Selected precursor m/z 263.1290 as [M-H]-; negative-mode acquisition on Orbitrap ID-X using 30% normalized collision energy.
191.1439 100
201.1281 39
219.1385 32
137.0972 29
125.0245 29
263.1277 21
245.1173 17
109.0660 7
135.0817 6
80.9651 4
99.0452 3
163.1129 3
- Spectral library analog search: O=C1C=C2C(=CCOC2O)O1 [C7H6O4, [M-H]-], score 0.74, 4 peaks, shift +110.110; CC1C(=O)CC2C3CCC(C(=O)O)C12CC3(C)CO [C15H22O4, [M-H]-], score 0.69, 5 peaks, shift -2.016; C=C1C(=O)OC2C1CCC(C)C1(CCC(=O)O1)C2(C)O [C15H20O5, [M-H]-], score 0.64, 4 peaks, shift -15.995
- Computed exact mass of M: 264.1362
- Which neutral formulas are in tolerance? C15H20O4 (+0.4 ppm), C8H20N6O2S (-2.2 ppm), C10H21ClN4O2 (+3.7 ppm); 8 CHNOPSFCl formulas within 5 ppm
- Which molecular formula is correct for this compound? C15H20O4
- Structural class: Terpene lactones
- Natural-product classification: Terpenoids / Sesquiterpenoids
- Detected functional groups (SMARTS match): lactone, ketone, alcohol
- Inferred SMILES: CC1=CCCC(C)C(=O)CC2=C(C)C(=O)OC2(O)C1
- Identify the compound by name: (9E)-11a-hydroxy-3,6,10-trimethyl-6,7,8,11-tetrahydro-4H-cyclodeca[b]furan-2,5-dione
- Reported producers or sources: Curcuma wenyujin, Curcuma aromatica
